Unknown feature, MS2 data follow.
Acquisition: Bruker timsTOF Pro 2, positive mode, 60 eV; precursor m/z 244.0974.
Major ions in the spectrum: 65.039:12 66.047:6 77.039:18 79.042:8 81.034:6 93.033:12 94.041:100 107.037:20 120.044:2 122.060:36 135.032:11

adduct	[M+H]+
neutral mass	243.0895
precursor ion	C14H14NO3+
fragments	122.060 C7H8NO+; 107.037 C6H5NO+; 94.041 C6H6O+; 93.033 C6H5O+; 77.039 C6H5+
diagnostic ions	77.039 = phenyl
formula	C14H13NO3
rdbe	9
groups	phenol; carbamate; benzene ring
smiles	CN(C(=O)Oc1ccccc1)c1ccc(O)cc1
